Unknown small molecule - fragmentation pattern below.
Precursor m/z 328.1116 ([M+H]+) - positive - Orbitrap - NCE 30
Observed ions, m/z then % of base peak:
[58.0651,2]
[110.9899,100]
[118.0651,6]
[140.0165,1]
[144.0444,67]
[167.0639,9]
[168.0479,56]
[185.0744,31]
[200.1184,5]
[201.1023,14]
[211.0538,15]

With [M+H]+ as the ion type, we get M = 328.1116 - 1.0073 = 327.1043.
Neutral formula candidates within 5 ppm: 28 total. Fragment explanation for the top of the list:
C8H19FN7O2PS +0.2 ppm, 100%
C17H17N3O2S +0.5 ppm, 100%
C14H18FN3O3S -3.0 ppm, 100%
C15H22NO3PS -4.5 ppm, 76%
Parsimony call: C17H17N3O2S (+0.5 ppm, RDBE 11) beats C14H18FN3O3S, which covers the fragments equally but needs more heteroatom kinds.
Fragment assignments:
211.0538 C9H11N2O2S+, loss of C8H7N
185.0744 C8H13N2OS+, loss of C9H5NO
168.0479 C8H10NOS+, loss of C9H8N2O
144.0444 C9H6NO+, loss of C8H12N2OS
110.9899 C5H3OS+, loss of C12H15N3O
Bond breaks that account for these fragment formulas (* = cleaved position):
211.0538 *C(=O)NCCCNC(=O)c1cccs1
185.0744 *NCCCNC(=O)c1cccs1
168.0479 *CCCNC(=O)c1cccs1
144.0444 *C(=O)c1cc2ccccc2[nH]1
Identified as O=C(NCCCNC(=O)c1cccs1)c1cc2ccccc2[nH]1 (molecular formula C17H17N3O2S).
What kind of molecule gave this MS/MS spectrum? Indolecarboxylic acids and derivatives
